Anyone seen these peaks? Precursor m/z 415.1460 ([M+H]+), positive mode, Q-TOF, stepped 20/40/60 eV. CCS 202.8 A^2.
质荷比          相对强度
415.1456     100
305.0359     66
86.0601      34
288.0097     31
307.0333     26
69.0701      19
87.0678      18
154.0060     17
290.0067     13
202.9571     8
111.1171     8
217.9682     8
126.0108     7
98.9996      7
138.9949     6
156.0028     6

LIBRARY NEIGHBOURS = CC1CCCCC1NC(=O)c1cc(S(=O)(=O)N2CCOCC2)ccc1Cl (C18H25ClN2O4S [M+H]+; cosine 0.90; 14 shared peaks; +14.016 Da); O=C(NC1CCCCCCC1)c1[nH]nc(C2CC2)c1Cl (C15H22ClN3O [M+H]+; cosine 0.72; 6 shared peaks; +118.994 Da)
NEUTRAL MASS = 414.1380
CANDIDATE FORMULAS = C19H27ClN2O4S (+1.7 ppm), C22H20F6O (-7.5 ppm), C12H19ClF4N10 (-7.6 ppm); 185 CHNOPSFCl formulas within 10 ppm
FORMULA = C19H27ClN2O4S
PRECURSOR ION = C19H28ClN2O4S+
SMILES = O=C(NC1CCCCCCC1)c1cc(S(=O)(=O)N2CCOCC2)ccc1Cl
NAME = 2-chloro-N-cyclooctyl-5-(morpholine-4-sulfonyl)benzamide
